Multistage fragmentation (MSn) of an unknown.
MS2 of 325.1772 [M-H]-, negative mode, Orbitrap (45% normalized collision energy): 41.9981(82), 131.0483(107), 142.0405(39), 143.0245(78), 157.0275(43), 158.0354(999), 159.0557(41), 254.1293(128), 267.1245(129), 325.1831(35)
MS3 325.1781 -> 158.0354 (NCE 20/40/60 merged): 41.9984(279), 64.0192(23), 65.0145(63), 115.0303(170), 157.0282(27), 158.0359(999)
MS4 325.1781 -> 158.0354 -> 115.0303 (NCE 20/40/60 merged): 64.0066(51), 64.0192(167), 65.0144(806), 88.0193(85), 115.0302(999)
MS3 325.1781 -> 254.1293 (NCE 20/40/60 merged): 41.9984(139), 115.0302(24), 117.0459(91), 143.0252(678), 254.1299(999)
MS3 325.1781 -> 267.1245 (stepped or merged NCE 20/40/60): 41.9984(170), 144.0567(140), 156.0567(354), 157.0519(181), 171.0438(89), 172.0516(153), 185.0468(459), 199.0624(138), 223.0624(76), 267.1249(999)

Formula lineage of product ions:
C17H21N6O- -(C2H6N2)-> C15H15N4O-
{"formula": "C17H22N6O", "smiles": "CCn1nnnc1-c1cccc(NC(=O)N2CCC(C3CC3)C2)c1"}
